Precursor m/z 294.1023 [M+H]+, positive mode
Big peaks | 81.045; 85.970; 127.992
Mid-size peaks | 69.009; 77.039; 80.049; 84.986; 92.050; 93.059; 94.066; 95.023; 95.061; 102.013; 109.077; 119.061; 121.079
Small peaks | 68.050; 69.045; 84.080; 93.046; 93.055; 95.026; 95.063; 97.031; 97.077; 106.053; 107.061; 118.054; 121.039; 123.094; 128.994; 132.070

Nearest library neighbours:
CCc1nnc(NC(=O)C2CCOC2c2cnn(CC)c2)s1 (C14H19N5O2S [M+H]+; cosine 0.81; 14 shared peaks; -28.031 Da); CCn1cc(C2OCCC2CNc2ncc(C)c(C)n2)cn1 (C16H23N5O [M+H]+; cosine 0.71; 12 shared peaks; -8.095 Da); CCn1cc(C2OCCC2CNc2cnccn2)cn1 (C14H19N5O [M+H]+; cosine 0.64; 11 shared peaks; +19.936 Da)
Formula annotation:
C12H15N5O2S
What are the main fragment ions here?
127.992 C3H2N3OS+; 119.061 C7H7N2+; 109.077 C6H9N2+; 102.013 C2H4N3S+; 95.023 C4H3N2O+; 94.066 C6H8N+; 92.050 C6H6N+; 81.045 C4H5N2+
Loss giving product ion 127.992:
C9H14N2O
Functional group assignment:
amide, pyrazole
Top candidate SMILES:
CCn1cc(C2OCCC2C(=O)Nc2nncs2)cn1
MS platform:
Bruker timsTOF Pro 2
Energy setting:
60 eV
CCS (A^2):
170.0
